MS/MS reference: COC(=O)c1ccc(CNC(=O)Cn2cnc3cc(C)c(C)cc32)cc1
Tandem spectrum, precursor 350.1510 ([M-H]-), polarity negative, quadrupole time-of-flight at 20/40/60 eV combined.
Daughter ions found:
145.078 | 100%
350.152 | 71%
190.051 | 26%
159.093 | 12%
157.077 | 5%
144.069 | 4%
